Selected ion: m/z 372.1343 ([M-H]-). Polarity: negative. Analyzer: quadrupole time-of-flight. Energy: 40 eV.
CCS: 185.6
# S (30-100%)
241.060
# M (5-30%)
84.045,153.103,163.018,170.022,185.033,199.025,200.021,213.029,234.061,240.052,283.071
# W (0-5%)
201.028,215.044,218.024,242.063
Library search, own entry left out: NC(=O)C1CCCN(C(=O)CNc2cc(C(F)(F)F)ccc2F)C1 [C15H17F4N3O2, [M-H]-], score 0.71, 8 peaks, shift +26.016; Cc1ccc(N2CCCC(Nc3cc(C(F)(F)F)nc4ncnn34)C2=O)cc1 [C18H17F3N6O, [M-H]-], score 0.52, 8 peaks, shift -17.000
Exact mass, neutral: 373.1413
Best-fit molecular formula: C17H19F4N3O2
SMILES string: O=C(CNc1cc(C(F)(F)F)ccc1F)N1CCN(C(=O)C2CC2)CC1
